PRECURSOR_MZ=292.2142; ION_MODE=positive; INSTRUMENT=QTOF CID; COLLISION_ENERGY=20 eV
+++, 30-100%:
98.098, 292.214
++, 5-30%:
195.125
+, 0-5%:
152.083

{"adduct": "[M+H]+", "formula": "C15H25N5O", "fragments": "195.125 C9H15N4O+, 98.098 C6H12N+", "smiles": "COc1ccnc(N2CCN(CC3CCNCC3)CC2)n1"}
